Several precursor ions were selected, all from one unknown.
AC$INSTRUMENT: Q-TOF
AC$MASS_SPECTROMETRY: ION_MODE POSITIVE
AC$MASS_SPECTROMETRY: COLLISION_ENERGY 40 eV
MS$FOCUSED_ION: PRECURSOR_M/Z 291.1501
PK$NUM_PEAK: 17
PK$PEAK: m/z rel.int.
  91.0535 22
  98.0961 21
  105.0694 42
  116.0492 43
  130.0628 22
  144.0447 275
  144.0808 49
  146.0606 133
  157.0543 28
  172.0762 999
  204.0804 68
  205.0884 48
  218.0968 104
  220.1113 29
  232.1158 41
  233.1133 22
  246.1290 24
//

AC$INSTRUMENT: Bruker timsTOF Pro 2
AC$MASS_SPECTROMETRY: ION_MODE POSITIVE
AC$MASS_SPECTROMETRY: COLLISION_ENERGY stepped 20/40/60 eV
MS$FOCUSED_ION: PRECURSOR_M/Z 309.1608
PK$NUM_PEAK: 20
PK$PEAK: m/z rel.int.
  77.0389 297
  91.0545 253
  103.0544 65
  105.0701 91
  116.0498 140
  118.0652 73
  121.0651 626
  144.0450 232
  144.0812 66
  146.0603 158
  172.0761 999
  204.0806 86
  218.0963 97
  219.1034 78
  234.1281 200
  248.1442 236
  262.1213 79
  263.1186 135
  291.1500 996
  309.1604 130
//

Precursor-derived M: 308.1534 from 291.1501 as [M+H-H2O]+; 308.1535 from 309.1608 as [M+H]+.
Best-fit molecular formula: C19H20N2O2
What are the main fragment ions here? from the [M+H-H2O]+ precursor, 172.0762 C11H10NO+, 146.0606 C9H8NO+, 144.0808 C10H10N+, 144.0447 C9H6NO+, 116.0492 C8H6N+
Candidate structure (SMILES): CCn1cc(C(=O)NCc2cccc(CO)c2)c2ccccc21
